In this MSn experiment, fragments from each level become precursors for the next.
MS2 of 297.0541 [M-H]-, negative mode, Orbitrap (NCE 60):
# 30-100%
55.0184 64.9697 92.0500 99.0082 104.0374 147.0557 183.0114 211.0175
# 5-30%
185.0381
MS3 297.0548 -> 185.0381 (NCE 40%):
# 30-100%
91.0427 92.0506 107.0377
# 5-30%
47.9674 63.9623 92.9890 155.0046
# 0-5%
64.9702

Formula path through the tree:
C12H13N2O5S- -(C5H4O3)-> C7H9N2O2S-
Best-fit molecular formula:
C12H14N2O5S
Assigned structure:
C(=O)(O)C1CC(=O)N(c2ccc(S(=O)(=O)NC)cc2)C1
